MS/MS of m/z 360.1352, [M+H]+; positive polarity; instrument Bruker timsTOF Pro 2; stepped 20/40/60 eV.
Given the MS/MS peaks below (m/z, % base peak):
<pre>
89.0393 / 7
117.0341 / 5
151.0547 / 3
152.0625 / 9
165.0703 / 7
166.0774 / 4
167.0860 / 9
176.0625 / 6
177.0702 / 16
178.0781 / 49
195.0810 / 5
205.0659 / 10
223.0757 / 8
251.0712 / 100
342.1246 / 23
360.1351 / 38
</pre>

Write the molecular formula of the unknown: C21H17N3O3. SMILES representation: O=C(NCc1ncccn1)c1ccc2c(c1)CC(c1ccccc1)OC2=O.
